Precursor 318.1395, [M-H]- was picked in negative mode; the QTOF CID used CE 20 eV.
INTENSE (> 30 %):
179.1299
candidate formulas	C15H21N5OS (+0.3 ppm), C12H22FN5O2S (-3.3 ppm), C14H25NO5S (+4.5 ppm), C10H19ClFN9 (+10.0 ppm); 32 CHNOPSFCl formulas within 10 ppm
formula	C15H21N5OS
groups	tertiary amine, urea, piperazine, thiophene, imidazole
smiles	CCN1CCN(C(=O)NCc2ccsc2)CC1c1ncc[nH]1
